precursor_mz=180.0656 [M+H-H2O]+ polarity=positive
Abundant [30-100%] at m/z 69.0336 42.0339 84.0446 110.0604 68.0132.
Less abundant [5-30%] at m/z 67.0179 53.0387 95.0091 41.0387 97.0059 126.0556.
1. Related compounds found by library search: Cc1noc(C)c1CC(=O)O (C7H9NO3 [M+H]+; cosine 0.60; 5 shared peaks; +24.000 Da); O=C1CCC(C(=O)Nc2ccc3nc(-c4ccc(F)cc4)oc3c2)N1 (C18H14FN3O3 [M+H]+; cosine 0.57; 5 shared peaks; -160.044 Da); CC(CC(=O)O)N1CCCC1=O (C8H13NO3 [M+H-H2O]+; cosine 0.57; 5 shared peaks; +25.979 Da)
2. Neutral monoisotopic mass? 197.0688
3. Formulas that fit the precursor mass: C9H11NO4 (+0.4 ppm), C7H13F2NOS (+1.5 ppm)
4. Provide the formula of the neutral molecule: C9H11NO4
5. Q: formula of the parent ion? C9H10NO3+
6. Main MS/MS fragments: 126.0556 C6H8NO2+, 110.0604 C6H8NO+, 84.0446 C4H6NO+, 41.0387 C3H5+
7. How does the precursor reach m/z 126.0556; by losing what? C3H2O
8. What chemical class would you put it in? Organic acids and derivatives / Carboxylic acids and derivatives
9. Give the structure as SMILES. c1(O)cc(C)n(C(C)C(=O)O)c(=O)c1
10. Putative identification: 2-(4-hydroxy-6-methyl-2-oxopyridin-1(2H)-yl)propanoic acid
11. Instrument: Orbitrap ID-X
12. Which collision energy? 60% (normalized)
